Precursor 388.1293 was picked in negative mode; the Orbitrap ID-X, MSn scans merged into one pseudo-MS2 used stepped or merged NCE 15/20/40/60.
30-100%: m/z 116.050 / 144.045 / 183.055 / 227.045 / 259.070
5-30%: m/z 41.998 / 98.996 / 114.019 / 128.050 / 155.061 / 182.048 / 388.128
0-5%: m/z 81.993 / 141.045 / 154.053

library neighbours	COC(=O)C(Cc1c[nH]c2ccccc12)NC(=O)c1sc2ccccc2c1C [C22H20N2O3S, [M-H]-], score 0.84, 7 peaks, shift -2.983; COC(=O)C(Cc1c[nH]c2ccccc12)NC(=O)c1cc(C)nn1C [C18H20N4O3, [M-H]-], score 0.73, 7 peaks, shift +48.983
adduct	[M-H]-
candidate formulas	C22H19N3O4 (-2.5 ppm), C12H23ClF3N7S (-2.7 ppm), C10H25ClFN9S2 (+4.8 ppm); 59 CHNOPSFCl formulas within 5 ppm
formula	C22H19N3O4
smiles	COC(=O)C(Cc1c[nH]c2ccccc12)NC(=O)c1cc(=O)[nH]c2ccccc12
